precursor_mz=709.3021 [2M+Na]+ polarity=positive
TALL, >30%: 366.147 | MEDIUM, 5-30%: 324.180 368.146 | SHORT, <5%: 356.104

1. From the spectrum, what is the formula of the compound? C15H25N3O4S
2. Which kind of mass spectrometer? Bruker timsTOF Pro 2
3. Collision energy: stepped 20/40/60 eV
4. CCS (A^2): 266.0
